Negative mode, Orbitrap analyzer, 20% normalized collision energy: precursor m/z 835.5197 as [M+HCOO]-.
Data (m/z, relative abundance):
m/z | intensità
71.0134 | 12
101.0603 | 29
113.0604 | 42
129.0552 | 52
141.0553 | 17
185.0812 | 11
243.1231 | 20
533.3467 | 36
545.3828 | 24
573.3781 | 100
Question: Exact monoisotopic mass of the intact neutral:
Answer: 790.5231
Question: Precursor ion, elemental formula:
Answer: C46H75O13-
Question: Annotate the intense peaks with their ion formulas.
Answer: 573.3781 C34H53O7-; 533.3467 C31H49O7-; 129.0552 C6H9O3-; 113.0604 C6H9O2-; 101.0603 C5H9O2-
Question: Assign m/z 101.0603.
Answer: C5H9O2-
Question: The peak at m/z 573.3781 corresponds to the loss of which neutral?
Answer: C12H22O6
Question: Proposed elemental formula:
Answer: C45H74O11
Question: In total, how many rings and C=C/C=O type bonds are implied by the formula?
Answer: 9
Question: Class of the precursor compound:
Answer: Phenylpropanoids and polyketides / Macrolides and analogues
Question: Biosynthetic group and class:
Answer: Polyketides > Macrolides > Oligomycins
Question: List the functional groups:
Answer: lactone; ketone; alcohol
Question: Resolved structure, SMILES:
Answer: CCC1C=CC=CCC(C)C(O)C(C)(O)C(=O)C(C)C(O)C(C)C(=O)C(C)C(O)C(C)C=CC(=O)OC2C(C)C(CC1)OC1(CCC(C)C(CC(C)O)O1)C2C
Question: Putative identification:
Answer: Oligomycin A
